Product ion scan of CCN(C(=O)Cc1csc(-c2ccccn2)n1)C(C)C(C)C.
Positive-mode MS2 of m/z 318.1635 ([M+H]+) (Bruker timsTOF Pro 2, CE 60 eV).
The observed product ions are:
(70.9956, 0.217), (78.0343, 0.040), (105.0451, 0.455), (131.0607, 0.040), (175.0333, 1.000), (203.0286, 0.066)
